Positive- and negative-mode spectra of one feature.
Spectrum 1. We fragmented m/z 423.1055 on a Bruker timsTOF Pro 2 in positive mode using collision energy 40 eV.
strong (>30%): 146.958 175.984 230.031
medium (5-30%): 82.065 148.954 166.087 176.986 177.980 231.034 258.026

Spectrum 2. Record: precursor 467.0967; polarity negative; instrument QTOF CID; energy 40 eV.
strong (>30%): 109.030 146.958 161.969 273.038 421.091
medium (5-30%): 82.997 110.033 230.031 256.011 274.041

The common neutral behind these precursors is 422.0982 from 423.1055 as [M+H]+, 422.0985 from 467.0967 as [M+HCOO]-.
FORMULA	C19H22N2O5S2
FRAGMENTS	from the [M+H]+ precursor, 230.031 C9H12NO2S2+, 175.984 C5H6NO2S2+, 166.087 C9H12NO2+, 146.958 C4H3O2S2+, 82.065 C5H8N+
SMILES	O=C(NCC1COc2ccccc2O1)C1CCN(S(=O)(=O)c2cccs2)CC1
